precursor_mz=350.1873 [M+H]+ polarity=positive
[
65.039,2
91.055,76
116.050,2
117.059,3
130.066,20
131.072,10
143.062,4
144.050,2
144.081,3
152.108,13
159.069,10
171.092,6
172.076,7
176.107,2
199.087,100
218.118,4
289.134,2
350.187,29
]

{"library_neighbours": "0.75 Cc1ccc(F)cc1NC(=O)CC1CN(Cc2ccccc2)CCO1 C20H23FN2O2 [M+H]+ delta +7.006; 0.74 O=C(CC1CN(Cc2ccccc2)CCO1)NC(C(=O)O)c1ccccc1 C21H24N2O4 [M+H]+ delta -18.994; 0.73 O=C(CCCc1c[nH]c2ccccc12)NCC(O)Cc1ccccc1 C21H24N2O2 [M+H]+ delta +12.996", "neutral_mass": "349.1790", "candidate_formulas": "C15H28ClF4NO (+1.3 ppm), C19H28NO3P (-1.9 ppm), C21H23N3O2 (+2.9 ppm), C17H29ClFNO3 (-5.7 ppm), C16H23F4N3O (+6.6 ppm); 38 CHNOPSFCl formulas within 10 ppm", "formula": "C21H23N3O2", "fragments": "199.087 C12H11N2O+, 130.066 C9H8N+, 91.055 C7H7+", "smiles": "N#CCc1ccc(NC(=O)CC2CN(Cc3ccccc3)CCO2)cc1", "instrument": "Bruker timsTOF Pro 2", "collision_energy": "stepped 20/40/60 eV", "ccs": "194.4"}
